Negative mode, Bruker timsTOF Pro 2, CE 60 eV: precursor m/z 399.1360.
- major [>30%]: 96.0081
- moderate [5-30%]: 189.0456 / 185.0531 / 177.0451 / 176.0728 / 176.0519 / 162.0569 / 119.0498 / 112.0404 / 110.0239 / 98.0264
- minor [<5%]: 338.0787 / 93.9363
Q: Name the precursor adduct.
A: [M+HCOO]-
Q: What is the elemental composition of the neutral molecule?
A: C20H19FN2O3
Q: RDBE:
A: 12
Q: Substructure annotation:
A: amide, imide, benzene ring, aryl fluoride
Q: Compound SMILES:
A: O=C(CN1C(=O)C2C3C=CC(C3)C2C1=O)NC1(c2ccc(F)cc2)CC1
